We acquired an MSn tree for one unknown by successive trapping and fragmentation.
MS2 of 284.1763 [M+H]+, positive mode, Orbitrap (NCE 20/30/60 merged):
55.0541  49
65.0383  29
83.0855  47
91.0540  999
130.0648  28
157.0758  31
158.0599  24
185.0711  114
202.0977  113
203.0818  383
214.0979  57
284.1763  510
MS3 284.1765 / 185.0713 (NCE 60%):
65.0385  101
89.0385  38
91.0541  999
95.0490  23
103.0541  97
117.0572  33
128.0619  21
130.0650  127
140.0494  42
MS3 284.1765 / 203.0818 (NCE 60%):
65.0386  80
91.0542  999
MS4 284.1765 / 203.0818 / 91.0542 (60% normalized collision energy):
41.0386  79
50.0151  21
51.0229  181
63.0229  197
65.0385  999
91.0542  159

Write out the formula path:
C17H22N3O+, minus C6H13N gives C11H9N2O+
What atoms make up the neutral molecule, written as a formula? C17H21N3O
SMILES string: CC1(C)CCCN1C(=O)c1ccn(Cc2ccccc2)n1
